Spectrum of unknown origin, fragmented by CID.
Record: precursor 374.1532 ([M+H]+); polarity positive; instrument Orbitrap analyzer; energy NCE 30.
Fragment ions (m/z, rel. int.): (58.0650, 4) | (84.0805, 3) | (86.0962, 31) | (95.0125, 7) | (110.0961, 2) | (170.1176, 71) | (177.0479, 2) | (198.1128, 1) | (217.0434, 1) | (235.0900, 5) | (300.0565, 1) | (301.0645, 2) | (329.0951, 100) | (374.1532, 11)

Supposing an [M+H]+ ion, M works out to 374.1532 - 1.0073 = 373.1459 Da.
Elemental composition C19H23N3O3S (-0.2 ppm, RDBE 10), picked from 43 formulas within 5 ppm.
Can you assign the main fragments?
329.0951 C17H17N2O3S+, loss of dimethylamine or ethylamine (C2H7N)
235.0900 C12H15N2OS+, loss of C7H9NO2
95.0125 C5H3O2+, loss of C14H21N3OS
86.0962 C5H12N+, loss of C14H12N2O3S
84.0805 C5H10N+, loss of C14H14N2O3S
58.0650 C3H8N+, loss of C16H16N2O3S; dimethyliminium
Substructures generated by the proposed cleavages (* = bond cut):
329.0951 *CCCN(C(=O)c1ccco1)c1nc2c(OCC)cccc2s1
235.0900 *CCCN(*)c1nc2c(OCC)cccc2s1
95.0125 *C(=O)c1ccco1
86.0962 *CCCN(C)C
It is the C19H23N3O3S compound drawn as CCOc1cccc2sc(N(CCCN(C)C)C(=O)c3ccco3)nc12.
